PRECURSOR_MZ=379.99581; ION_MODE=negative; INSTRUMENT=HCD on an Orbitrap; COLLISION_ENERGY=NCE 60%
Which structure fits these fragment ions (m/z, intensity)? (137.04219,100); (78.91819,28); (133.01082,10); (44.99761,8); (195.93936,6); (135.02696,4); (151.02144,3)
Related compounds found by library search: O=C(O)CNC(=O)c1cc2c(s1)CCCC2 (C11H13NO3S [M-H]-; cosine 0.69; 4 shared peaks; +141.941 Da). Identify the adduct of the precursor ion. [M+HCOO]-. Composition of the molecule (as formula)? C15H14BrNOS. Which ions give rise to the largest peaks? 195.93936 C7H3BrNO-, 137.04219 C8H9S-, 135.02696 C8H7S-, 133.01082 C8H5S-, 78.91819 Br-. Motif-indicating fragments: 78.91819 = bromide. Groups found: amide, benzene ring, thiophene, aryl bromide. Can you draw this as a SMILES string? c1cc(NC(=O)c2cc3c(s2)CCCC3)ccc1Br.
